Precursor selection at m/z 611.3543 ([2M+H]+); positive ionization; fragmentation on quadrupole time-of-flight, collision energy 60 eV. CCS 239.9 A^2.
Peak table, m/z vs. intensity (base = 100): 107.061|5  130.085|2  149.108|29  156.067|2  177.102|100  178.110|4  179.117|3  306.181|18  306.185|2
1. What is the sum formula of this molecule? C16H23N3O3
2. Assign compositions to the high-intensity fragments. 306.181 C16H24N3O3+, 177.102 C10H13N2O+, 149.108 C9H13N2+
3. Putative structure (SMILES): c1(C2CC2)c(C(=O)N2CC3COCC(C2)O3)cnn1CCC
